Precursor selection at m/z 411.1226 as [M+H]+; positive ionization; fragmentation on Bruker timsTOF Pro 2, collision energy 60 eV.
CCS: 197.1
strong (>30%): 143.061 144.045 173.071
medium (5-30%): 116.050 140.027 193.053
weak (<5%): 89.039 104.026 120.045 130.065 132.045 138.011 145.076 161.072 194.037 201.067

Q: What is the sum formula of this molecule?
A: C21H19ClN4O3
Q: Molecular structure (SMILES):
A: Cc1nc2ccccc2c(=O)n1CC(=O)NC1CCN(c2ccc(Cl)cc2)C1=O
